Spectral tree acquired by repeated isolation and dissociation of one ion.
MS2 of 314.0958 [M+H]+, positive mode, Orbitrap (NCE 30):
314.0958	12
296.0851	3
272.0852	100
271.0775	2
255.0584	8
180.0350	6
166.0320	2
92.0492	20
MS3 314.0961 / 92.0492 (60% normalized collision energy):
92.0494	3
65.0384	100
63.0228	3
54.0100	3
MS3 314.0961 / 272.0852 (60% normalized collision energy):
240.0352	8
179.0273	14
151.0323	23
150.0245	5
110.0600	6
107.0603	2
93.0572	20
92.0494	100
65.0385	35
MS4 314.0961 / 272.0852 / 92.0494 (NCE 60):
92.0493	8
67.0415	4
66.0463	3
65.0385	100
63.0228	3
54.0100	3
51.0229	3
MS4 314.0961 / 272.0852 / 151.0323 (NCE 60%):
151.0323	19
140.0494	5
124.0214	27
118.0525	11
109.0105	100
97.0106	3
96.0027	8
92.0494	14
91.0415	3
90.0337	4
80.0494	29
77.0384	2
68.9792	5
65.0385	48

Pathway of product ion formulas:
C16H16N3O2S+, minus C10H10N2O2S gives C6H6N+
C16H16N3O2S+, minus C2H2O gives C14H14N3OS+, minus C8H8N2OS gives C6H6N+
C16H16N3O2S+, minus C2H2O gives C14H14N3OS+, minus C7H7NO gives C7H7N2S+
1. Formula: C16H15N3O2S
2. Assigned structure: c1(N(Cc2cccnc2)C(C)=O)nc2c(OC)cccc2s1
